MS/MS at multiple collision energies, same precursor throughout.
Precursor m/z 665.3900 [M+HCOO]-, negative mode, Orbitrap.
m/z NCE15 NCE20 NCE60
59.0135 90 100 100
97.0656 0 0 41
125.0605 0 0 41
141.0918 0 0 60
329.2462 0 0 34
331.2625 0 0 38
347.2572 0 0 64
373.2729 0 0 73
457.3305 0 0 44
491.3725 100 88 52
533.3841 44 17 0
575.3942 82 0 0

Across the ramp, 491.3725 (C30H51O5-) is the base peak at the low end and 59.0135 (C2H3O2-) at the high end.
Q: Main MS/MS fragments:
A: 575.3942 C34H55O7-, 533.3841 C32H53O6-, 491.3725 C30H51O5-, 457.3305 C29H45O4-, 373.2729 C24H37O3-, 347.2572 C22H35O3-, 331.2625 C22H35O2-, 329.2462 C22H33O2-
Q: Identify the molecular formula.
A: C35H56O9
Q: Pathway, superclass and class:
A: Terpenoids > Triterpenoids
Q: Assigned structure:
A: C=C(C)C(O)CCC(C)(O)C1(O)CCC2(C)C1C(OC(C)=O)CC1C3(C)CCC(OC(=O)CC(=O)O)C(C)(C)C3CCC12C
Q: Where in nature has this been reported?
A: Betula pendula
